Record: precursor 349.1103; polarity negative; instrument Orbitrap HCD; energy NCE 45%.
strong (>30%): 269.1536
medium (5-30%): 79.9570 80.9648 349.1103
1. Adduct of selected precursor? [M-H]-
2. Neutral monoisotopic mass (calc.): 350.1188
3. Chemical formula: C18H22O5S
4. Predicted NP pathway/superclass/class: Terpenoids; Steroids; Estrane steroids
5. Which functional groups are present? ketone, sulfate ester, benzene ring, steroid-type tetracycle
6. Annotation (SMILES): CC12CCC3c4ccc(OS(=O)(=O)O)cc4CCC3C1CCC2=O
7. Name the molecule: Estrone sulfate
8. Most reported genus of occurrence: Homo
